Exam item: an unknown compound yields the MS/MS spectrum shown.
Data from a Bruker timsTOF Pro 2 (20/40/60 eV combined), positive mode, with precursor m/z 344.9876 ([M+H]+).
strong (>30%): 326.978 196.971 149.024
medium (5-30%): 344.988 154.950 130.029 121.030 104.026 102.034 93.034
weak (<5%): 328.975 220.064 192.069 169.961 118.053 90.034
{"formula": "C15H9BrN2O3", "smiles": "O=C(O)c1ccccc1-c1nc(-c2ccccc2Br)no1"}
